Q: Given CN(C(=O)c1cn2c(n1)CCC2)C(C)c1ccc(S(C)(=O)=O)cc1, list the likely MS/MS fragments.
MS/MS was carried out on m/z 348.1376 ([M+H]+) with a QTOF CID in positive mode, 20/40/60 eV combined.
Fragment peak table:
103.0549   23
107.0246   30
107.0611   32
121.0656   71
135.0564   999
148.0881   21
153.0664   26
166.0982   656
183.0485   26
348.1374   45
